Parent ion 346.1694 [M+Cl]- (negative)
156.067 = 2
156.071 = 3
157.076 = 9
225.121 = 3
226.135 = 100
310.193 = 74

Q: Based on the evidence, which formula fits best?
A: C19H25N3O
Q: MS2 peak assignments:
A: 310.193 C19H24N3O-; 226.135 C14H16N3-; 157.076 C10H9N2-
Q: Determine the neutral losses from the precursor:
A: ClH (hydrogen chloride) to 310.193
Q: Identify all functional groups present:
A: amide, benzene ring, piperidine, imidazole
Q: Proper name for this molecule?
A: 3-methyl-1-[3-(4-phenyl-1H-imidazol-2-yl)piperidin-1-yl]butan-1-one
Q: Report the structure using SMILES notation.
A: c1ccccc1-c1c[nH]c(C2CCCN(C(=O)CC(C)C)C2)n1
Q: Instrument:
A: Bruker timsTOF Pro 2
Q: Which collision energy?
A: stepped 20/40/60 eV
Q: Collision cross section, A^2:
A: 271.4
